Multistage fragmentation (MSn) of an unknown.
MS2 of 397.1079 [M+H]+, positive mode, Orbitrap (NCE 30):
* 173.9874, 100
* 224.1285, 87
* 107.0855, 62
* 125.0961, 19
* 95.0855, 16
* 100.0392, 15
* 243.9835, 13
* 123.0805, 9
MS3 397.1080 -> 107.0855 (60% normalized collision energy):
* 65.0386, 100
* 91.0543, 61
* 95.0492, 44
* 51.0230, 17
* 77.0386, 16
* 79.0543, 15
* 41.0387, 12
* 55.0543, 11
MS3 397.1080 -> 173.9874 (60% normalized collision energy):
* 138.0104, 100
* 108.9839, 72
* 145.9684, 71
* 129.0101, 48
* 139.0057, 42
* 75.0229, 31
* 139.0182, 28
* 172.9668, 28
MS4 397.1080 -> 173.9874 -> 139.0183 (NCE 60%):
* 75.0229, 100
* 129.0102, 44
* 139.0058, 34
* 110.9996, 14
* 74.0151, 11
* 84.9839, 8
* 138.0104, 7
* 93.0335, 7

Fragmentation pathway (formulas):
C19H23Cl2N2O3+ -(C11H12Cl2N2O3)-> C8H11+
C19H23Cl2N2O3+ -(C12H17NO3)-> C7H6Cl2N+ -(Cl)-> C7H6ClN+
Q: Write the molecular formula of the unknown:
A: C19H22Cl2N2O3
Q: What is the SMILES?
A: O=C(C1CC(=O)N(c2cc(Cl)cc(Cl)c2)C1)N1CC(C2CCOCC2)C1
